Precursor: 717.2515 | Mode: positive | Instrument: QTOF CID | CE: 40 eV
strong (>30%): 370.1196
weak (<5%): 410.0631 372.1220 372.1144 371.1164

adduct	[2M+Na]+
neutral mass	347.1304
formula	C17H21N3O3S
